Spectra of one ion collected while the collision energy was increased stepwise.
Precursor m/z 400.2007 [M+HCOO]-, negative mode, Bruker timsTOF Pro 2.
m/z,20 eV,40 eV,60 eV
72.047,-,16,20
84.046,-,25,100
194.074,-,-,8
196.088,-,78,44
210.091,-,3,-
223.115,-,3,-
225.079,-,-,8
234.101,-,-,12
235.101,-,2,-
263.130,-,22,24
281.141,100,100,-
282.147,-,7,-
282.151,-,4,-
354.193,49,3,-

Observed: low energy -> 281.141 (C16H17N4O-) base peak; high energy -> 84.046 (C4H6NO-) base peak.
fragments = 354.193 C19H24N5O2-; 281.141 C16H17N4O-; 263.130 C16H15N4-; 196.088 C12H10N3-; 84.046 C4H6NO-; 72.047 C3H6NO-
formula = C19H25N5O2
smiles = CNC(=O)CC1(O)CCCN(c2nc(-c3ccncc3)nc(C)c2C)C1
